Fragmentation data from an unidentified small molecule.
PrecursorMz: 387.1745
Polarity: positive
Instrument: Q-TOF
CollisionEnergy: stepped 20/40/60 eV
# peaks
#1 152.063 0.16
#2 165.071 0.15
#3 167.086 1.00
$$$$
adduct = [M+H]+
neutral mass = 386.1664
precursor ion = C21H27N2O3S+
fragments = 167.086 C13H11+; 165.071 C13H9+
formula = C21H26N2O3S
rdbe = 10
groups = alcohol, tertiary amine, benzene ring, piperazine
smiles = O=S1(=O)CC(O)C(N2CCN(C(c3ccccc3)c3ccccc3)CC2)C1
